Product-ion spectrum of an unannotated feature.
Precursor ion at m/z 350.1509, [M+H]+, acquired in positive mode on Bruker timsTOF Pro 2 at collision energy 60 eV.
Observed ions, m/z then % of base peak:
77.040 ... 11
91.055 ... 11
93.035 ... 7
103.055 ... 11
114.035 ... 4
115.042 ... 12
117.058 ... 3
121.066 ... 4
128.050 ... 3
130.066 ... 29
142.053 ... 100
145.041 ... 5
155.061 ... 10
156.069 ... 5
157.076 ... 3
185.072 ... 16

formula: C20H19N3O3
smiles: CCOc1ccc(NC(=O)c2nn(-c3ccc(C)cc3)ccc2=O)cc1
